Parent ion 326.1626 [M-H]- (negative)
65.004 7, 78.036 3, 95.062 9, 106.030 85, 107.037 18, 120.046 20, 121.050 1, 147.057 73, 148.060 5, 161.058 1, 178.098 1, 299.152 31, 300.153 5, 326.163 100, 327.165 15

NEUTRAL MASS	327.1695
FORMULA	C17H21N5O2
FRAGMENTS	147.057 C8H7N2O-; 95.062 C5H7N2-; 65.004 C4HO-
SMILES	Cc1cc(C(=O)NCCCn2nc(C)cc2C)c2c(C)noc2n1
INSTRUMENT	Bruker timsTOF Pro 2
COLLISION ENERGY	stepped 20/40/60 eV
CCS	183.3
